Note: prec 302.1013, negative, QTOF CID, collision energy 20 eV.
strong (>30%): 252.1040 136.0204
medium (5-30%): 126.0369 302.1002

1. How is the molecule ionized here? [M-H]-
2. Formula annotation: C14H16F3NO3
3. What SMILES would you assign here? O=C(CCC1CCCO1)Nc1ccc(F)cc1OC(F)F
4. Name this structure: N-[2-(difluoromethoxy)-4-fluorophenyl]-3-(oxolan-2-yl)propanamide
